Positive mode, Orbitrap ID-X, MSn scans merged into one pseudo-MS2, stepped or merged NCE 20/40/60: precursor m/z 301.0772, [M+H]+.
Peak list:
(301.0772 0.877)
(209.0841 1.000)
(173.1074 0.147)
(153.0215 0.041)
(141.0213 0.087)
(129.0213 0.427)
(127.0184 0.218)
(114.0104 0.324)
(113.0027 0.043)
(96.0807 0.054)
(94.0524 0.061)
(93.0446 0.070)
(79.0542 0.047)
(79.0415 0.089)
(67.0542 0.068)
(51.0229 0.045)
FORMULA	C13H17ClN2O2S
NAME	7-(3-chloropyridin-4-yl)-2lambda6-thia-7-azaspiro[4.5]decane-2,2-dione
SMILES	C1CN(c2ccncc2Cl)CC2(C1)CCS(=O)(=O)C2
